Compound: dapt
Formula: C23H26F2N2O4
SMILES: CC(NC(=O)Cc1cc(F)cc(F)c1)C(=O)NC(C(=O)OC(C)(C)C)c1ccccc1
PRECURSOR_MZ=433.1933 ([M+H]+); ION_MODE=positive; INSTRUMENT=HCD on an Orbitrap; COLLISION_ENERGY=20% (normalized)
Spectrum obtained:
152.0704:100 106.0649:10 135.0439:9 226.0679:8 198.0726:7
